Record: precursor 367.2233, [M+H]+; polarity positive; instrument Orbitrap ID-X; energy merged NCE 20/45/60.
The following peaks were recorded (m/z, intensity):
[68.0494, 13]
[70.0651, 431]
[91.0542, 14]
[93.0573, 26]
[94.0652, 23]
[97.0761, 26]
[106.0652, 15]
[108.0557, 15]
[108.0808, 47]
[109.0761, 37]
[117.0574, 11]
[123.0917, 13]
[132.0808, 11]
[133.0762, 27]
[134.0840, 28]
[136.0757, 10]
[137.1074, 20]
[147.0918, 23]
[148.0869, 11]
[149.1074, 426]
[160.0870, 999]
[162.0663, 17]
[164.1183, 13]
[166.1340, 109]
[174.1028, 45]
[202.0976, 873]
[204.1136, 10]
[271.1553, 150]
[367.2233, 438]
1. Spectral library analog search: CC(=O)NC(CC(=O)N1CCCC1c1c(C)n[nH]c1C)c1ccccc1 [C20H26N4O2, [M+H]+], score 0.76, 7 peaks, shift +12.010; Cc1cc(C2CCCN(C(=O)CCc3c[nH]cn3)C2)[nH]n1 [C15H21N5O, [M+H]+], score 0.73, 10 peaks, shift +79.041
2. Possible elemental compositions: C15H26F4N6 (+1.4 ppm), C19H30N2O5 (+1.5 ppm), C20H26N6O (-2.1 ppm), C12H28ClFN10 (-2.9 ppm); 19 CHNOPSFCl formulas within 5 ppm
3. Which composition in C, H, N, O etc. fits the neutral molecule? C20H26N6O
4. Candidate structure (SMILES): Cc1nc2ccnn2c(C)c1CCC(=O)N1CCCC1c1c(C)n[nH]c1C
